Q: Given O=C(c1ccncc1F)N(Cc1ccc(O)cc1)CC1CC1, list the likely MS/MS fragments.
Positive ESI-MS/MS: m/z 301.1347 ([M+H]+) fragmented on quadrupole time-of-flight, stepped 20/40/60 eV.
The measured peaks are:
Intense	301.136 [C17H18FN2O2+],98.041 [C5H5FN+],107.050
Moderate	176.108,195.094 [C10H12FN2O+],122.061,77.040,97.033 [C5H4FN+]
Faint	141.047 [C6H6FN2O+],118.066
Collision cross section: 170.9
